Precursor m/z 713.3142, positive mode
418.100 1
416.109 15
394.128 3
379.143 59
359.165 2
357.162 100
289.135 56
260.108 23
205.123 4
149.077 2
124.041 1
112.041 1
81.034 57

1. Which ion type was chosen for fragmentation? [2M+H]+
2. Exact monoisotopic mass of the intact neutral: 356.1536
3. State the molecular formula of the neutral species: C20H21FN2O3
4. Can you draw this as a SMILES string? O=C1CC(C(=O)N2CCC(c3ccc(F)cc3)C2)CN1Cc1ccco1
5. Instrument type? Bruker timsTOF Pro 2
6. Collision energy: 20/40/60 eV combined
7. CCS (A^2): 263.5
